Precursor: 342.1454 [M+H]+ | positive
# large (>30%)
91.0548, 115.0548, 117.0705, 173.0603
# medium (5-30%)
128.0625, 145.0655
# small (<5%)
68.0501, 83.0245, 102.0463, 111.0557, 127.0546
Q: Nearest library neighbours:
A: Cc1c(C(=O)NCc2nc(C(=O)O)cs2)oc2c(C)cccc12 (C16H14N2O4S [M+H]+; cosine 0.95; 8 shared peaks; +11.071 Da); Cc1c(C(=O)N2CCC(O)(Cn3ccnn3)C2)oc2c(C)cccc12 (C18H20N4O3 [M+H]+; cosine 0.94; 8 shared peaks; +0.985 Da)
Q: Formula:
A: C18H19N3O4
Q: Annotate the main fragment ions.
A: 173.0603 C11H9O2+, 145.0655 C10H9O+, 128.0625 C10H8+, 117.0705 C9H9+, 115.0548 C9H7+
Q: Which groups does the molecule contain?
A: amide; alcohol; benzene ring; pyrrolidine; furan
Q: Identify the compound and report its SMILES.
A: Cc1noc(C2CC(O)CN2C(=O)c2oc3c(C)cccc3c2C)n1
Q: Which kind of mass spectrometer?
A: Bruker timsTOF Pro 2
Q: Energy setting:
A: 60 eV
Q: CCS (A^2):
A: 180.4
